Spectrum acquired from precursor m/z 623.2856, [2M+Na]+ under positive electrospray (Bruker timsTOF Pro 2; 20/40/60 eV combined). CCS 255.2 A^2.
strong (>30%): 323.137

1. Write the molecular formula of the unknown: C17H20N2O3
2. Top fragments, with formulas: 323.137 C17H20N2NaO3+
